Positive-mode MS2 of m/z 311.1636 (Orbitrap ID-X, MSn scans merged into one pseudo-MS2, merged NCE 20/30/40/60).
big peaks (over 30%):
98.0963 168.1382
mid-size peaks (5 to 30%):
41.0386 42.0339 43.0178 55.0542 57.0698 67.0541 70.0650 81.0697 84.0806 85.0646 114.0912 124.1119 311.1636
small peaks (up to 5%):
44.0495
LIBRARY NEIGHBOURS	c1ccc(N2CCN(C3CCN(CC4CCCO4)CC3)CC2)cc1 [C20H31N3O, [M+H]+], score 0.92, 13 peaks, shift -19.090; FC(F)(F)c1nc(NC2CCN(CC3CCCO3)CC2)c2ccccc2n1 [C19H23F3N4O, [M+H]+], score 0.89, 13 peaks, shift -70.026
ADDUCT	[M+H]+
CANDIDATE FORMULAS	C12H26N2O5S (+0.3 ppm), C15H23ClN4O (+0.9 ppm), C15H25F3OS (-4.8 ppm); 16 CHNOPSFCl formulas within 5 ppm
FORMULA	C15H23ClN4O
PRECURSOR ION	C15H24ClN4O+
SMILES	CN(c1ncc(Cl)cn1)C1CCN(CC2CCCO2)CC1
